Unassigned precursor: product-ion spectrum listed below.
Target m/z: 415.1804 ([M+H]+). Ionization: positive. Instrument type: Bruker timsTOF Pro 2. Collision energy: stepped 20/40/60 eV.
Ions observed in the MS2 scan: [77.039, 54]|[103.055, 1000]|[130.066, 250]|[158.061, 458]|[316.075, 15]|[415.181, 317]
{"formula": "C21H26N4O3S", "smiles": "Cc1nn(Cc2coc(-c3ccccc3)n2)c(C)c1S(=O)(=O)N1CCC(C)CC1", "name": "1-({3,5-dimethyl-1-[(2-phenyl-1,3-oxazol-4-yl)methyl]-1H-pyrazol-4-yl}sulfonyl)-4-methylpiperidine"}
